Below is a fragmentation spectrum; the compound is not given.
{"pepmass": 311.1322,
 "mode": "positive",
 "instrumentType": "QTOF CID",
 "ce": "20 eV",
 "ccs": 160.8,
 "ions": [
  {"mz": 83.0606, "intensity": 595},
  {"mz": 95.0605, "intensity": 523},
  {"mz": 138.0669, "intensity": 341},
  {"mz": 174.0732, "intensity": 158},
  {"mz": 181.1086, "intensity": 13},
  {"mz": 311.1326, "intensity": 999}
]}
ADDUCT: [M+H]+
FORMULA: C14H16F2N4O2
SMILES: Cn1cc(CNC(=O)NCCOc2ccc(F)c(F)c2)cn1
NAME: 1-[2-(3,4-difluorophenoxy)ethyl]-3-[(1-methyl-1H-pyrazol-4-yl)methyl]urea
